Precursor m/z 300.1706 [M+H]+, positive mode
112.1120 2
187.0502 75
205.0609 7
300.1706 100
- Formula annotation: C17H21N3O2
- Note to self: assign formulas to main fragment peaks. 187.0502 C10H7N2O2+
- The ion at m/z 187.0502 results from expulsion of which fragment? C7H15N
- Deduced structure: CC1CCCN(C(=O)c2cccc(-n3cc[nH]c3=O)c2)CC1
- Which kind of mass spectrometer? Orbitrap ID-X
- Collision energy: 20% (normalized)
